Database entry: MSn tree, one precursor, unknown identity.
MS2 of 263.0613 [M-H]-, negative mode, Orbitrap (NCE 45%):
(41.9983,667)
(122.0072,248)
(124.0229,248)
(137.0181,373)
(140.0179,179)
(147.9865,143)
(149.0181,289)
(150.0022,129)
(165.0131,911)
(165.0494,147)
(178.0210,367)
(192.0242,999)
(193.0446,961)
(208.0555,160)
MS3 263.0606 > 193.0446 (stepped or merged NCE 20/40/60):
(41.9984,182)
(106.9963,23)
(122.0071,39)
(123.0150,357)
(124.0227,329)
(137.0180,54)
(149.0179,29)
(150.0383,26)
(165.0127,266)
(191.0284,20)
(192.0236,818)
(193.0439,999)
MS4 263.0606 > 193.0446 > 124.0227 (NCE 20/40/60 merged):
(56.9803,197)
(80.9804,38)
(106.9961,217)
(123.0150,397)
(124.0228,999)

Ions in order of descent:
C11H11N4O2S- -(C2H2N2O)-> C9H9N2OS-
- Which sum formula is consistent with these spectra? C11H12N4O2S
- SMILES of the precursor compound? N(CCC(N)=O)C(=O)c1ccc2nc(N)sc2c1
